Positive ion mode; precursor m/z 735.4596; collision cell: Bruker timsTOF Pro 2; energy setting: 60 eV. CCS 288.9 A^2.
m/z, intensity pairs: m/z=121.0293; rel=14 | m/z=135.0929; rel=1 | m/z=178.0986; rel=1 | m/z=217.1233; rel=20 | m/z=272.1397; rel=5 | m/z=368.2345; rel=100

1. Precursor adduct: [2M+H]+
2. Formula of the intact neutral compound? C22H29N3O2
3. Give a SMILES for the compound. Cn1cc(C2CCN(C(=O)c3ccc(OCC4CCCCC4)cc3)C2)cn1
4. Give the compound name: 4-{1-[4-(cyclohexylmethoxy)benzoyl]pyrrolidin-3-yl}-1-methyl-1H-pyrazole
